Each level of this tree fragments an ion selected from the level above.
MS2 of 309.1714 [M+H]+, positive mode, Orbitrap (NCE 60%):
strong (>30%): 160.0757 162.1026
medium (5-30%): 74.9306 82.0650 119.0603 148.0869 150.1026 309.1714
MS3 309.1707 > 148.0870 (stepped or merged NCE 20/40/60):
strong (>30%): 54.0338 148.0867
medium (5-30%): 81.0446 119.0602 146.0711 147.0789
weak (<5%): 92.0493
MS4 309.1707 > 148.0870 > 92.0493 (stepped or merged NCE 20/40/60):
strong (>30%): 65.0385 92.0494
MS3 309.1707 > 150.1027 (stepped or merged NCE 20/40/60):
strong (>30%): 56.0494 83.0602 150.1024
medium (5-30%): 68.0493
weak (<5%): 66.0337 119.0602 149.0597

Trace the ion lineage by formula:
C18H21N4O+ -(C10H11NO)-> C8H10N3+ -(C2H4N2)-> C6H6N+
C18H21N4O+ -(C10H9NO)-> C8H12N3+
Assigned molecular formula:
C18H20N4O
Inferred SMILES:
O=c1cccc2n1CC1CC2CN(c2ccnc(C3CC3)n2)C1
